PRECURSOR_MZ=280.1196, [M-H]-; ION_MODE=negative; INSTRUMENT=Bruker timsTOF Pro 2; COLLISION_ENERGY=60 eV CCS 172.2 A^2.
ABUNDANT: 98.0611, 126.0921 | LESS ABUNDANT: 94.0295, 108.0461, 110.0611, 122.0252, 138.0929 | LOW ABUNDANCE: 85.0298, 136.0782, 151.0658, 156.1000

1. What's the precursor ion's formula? C14H18NO5-
2. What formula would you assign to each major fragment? 138.0929 C8H12NO-, 126.0921 C7H12NO-, 110.0611 C6H8NO-, 98.0611 C5H8NO-, 94.0295 C5H4NO-
3. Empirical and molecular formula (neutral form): C14H19NO5
4. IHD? 6
5. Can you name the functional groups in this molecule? carboxylic acid, amide, furan
6. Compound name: rac-5-({1-[(2R,3S)-2-ethyloxolan-3-yl]-N-methylformamido}methyl)furan-2-carboxylic acid
7. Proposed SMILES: CCC1OCCC1C(=O)N(C)Cc1ccc(C(=O)O)o1
